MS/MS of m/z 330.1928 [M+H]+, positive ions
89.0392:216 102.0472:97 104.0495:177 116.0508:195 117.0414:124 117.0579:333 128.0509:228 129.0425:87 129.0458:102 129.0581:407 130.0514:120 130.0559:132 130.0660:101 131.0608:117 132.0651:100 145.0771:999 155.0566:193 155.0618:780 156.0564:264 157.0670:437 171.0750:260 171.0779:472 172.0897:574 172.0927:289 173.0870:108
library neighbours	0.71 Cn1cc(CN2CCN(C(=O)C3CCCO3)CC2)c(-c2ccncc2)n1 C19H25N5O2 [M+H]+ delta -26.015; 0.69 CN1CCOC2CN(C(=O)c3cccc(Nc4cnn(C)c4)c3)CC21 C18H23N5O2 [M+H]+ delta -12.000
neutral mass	329.1852
candidate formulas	C17H23N5O2 (+1.1 ppm), C13H28FNO7 (+1.6 ppm), C12H23F4N5O (+5.0 ppm), C14H29F2NO3S (+5.8 ppm), C9H28ClN9S (-6.6 ppm); 27 CHNOPSFCl formulas within 10 ppm
formula	C17H23N5O2
precursor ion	C17H24N5O2+
groups	amide, aniline nitrogen, benzene ring, pyrazole
smiles	CCN(C)C(=O)C(C)NC(=O)c1cccc(Nc2cnn(C)c2)c1
instrument	Bruker timsTOF Pro 2
collision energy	60 eV
ccs	249.0
